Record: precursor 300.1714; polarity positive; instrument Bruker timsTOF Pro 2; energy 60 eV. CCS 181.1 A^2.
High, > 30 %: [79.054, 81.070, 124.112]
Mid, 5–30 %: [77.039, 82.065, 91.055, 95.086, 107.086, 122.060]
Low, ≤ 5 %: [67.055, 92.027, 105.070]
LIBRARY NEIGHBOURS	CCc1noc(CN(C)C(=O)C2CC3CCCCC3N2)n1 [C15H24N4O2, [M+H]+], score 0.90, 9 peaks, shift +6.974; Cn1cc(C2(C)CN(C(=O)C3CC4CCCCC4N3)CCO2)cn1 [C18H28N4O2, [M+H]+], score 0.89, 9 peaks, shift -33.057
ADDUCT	[M+H]+
FORMULA	C17H21N3O2
SMILES	c1cc(-c2noc(C3CC4(CCCC4)CN3)n2)ccc1OC
NAME	3-[3-(4-methoxyphenyl)-1,2,4-oxadiazol-5-yl]-2-azaspiro[4.4]nonane
